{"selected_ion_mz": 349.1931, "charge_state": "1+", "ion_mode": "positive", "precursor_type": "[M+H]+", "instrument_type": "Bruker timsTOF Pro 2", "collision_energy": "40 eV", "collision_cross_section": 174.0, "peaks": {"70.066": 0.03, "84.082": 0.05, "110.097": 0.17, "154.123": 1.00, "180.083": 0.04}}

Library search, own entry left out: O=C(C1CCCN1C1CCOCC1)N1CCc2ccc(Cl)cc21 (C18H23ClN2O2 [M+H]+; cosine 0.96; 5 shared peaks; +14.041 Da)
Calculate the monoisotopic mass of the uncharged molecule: 348.1849
Write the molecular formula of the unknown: C19H25FN2O3
What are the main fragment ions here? 154.123 C9H16NO+, 110.097 C7H12N+, 84.082 C5H10N+
SMILES: O=C(C1CCCN1C1CCOCC1)N1CCOc2cccc(F)c2C1
